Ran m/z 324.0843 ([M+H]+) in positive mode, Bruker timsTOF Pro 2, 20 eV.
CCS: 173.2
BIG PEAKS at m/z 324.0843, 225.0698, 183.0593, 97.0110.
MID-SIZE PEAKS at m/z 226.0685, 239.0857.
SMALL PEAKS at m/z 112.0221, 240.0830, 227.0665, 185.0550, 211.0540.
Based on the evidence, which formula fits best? C14H17N3O2S2
Connectivity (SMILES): O=C(CN1CCOC(c2nccs2)C1)NCc1cccs1
